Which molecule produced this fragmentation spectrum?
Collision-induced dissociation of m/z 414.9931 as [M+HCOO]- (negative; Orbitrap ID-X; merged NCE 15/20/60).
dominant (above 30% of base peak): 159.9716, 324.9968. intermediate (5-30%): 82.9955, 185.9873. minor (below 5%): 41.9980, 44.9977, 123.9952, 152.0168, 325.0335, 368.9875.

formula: C15H12Cl2N2O3S
smiles: O=C(NCC1CN(c2ccc(Cl)c(Cl)c2)C(=O)O1)c1cccs1
